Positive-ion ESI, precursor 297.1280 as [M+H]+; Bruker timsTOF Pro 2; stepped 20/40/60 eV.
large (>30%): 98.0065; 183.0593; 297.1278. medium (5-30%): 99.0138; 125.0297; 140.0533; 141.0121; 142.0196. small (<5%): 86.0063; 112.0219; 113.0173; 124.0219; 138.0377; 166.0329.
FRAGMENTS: 183.0593 C8H11N2OS+; 141.0121 C5H5N2OS+; 140.0533 C7H10NS+; 99.0138 C4H5NS+; 98.0065 C4H4NS+
FORMULA: C14H20N2O3S
RDBE: 6
GROUPS: amide; alcohol; thiazole
SMILES: O=C(NC1(CCO)CCOC1)c1cnc(CC2CC2)s1
